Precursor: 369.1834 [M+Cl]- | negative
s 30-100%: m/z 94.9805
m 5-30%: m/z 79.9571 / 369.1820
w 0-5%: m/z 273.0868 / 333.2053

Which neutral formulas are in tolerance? C20H30O4 (-1.2 ppm), C15H31ClN4O2 (+1.3 ppm), C13H30N6O2S (-3.3 ppm), C13H27FN6O3 (+3.4 ppm), C17H31FO5 (-4.6 ppm); 10 CHNOPSFCl formulas within 5 ppm
From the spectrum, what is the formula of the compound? C20H30O4
Proposed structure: CC1C2=CC(=O)OC2(O)CC2C1CCC1C(C)(C)CCC(O)C21C
Instrument: Orbitrap ID-X
Collision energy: merged NCE 20/30/60
